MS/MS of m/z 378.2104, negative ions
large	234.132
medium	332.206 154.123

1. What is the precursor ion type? [M+HCOO]-
2. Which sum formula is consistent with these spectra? C17H29F2NO3
3. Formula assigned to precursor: C18H30F2NO5-
4. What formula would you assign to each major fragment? 332.206 C17H28F2NO3-; 234.132 C11H18F2NO2-; 154.123 C9H16NO-
5. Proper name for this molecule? N-(1-cyclohexyl-3-hydroxypropyl)-2,2-difluoro-2-(1-hydroxycyclohexyl)acetamide
6. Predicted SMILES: O=C(NC(CCO)C1CCCCC1)C(F)(F)C1(O)CCCCC1
7. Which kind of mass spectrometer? Bruker timsTOF Pro 2
8. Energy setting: 40 eV
9. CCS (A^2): 188.7
